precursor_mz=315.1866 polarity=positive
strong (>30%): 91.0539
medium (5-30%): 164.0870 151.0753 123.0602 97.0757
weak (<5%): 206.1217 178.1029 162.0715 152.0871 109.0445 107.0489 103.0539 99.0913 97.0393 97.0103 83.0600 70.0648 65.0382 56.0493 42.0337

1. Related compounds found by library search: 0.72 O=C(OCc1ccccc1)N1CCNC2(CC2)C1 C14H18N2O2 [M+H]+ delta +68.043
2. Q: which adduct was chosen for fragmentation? [M+H]+
3. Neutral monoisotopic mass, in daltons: 314.1794
4. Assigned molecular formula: C19H23FN2O
5. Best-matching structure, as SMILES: OC(CN1CCN(Cc2ccccc2)CC1)c1ccc(F)cc1
6. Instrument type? Orbitrap ID-X
7. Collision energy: 60% (normalized)
